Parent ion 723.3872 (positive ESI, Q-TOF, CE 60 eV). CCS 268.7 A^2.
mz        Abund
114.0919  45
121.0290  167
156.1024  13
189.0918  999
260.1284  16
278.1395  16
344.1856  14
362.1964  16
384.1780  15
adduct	[2M+H]+
formula	C20H27NO5
precursor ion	C40H55N2O10+
fragments	189.0918 C12H13O2+, 121.0290 C7H5O2+, 114.0919 C6H12NO+
groups	carboxylic acid, amide, benzene ring
smiles	O=C(O)CCN(C(=O)c1cccc(OC2CCCC2)c1)C1CCOCC1
